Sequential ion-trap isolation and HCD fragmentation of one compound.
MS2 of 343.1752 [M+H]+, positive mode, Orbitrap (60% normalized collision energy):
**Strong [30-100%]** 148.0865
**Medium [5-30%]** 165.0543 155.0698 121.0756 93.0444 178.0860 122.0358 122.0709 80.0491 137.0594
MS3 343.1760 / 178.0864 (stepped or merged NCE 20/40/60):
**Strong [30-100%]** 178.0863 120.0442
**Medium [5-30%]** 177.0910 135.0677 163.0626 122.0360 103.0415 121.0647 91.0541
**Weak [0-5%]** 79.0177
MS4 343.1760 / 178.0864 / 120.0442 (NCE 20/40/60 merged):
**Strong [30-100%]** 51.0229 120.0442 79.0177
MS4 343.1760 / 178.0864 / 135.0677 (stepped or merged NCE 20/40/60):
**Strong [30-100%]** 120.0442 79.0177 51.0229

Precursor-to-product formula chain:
C18H23N4O3+, minus C8H11N3O gives C10H12NO2+, minus C3H6O gives C7H6NO+
C18H23N4O3+, minus C8H11N3O gives C10H12NO2+, minus C2H3O gives C8H9NO+
Q: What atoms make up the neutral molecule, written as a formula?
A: C18H22N4O3
Q: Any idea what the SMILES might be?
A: COc1cc(OC)cc(C(=O)N(C)C2CN(c3ccc(C)nn3)C2)c1
